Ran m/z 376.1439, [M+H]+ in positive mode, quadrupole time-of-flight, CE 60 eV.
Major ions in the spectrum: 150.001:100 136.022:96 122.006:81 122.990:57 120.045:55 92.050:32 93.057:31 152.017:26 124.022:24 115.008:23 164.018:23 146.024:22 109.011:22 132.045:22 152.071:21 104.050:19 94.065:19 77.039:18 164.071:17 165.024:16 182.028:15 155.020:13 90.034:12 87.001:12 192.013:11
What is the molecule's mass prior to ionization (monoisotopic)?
375.1365
Which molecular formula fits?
C17H21N5O3S
What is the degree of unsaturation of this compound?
10
Can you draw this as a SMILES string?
COC(=O)c1cccc(NC(=O)CSc2nnnn2C2CCCCC2)c1
